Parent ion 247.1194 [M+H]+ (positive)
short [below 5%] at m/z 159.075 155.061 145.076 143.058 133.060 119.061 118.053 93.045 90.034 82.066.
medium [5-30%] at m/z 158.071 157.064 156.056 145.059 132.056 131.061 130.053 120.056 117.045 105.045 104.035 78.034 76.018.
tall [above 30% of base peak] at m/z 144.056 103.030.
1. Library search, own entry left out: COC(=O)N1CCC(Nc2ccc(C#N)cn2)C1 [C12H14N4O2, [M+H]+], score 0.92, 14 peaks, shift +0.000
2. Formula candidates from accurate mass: C12H14N4O2 (+1.8 ppm), C9H18ClF3N2 (+4.3 ppm), C7H15ClN8 (+5.3 ppm), C7H14F4N4O (+7.1 ppm); 11 CHNOPSFCl formulas within 10 ppm
3. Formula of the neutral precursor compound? C12H14N4O2
4. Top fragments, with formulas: 158.071 C9H8N3+; 144.056 C8H6N3+; 103.030 C6H3N2+
5. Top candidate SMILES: COC(=O)N1CCC(Nc2ncccc2C#N)C1
6. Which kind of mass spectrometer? Bruker timsTOF Pro 2
7. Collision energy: 60 eV
8. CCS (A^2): 153.0
